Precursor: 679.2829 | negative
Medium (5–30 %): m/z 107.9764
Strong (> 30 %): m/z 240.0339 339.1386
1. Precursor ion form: [2M-H]-
2. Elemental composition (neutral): C16H24N2O4S
3. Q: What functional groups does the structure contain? carboxylic acid, sulfonamide, benzene ring, piperidine
4. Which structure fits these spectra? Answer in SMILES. CC1CCCCN1S(=O)(=O)NCC(Cc1ccccc1)C(=O)O
5. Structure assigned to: 2-benzyl-3-{[(2-methylpiperidin-1-yl)sulfonyl]amino}propanoic acid
6. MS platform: Bruker timsTOF Pro 2
7. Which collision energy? stepped 20/40/60 eV
8. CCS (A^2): 251.5
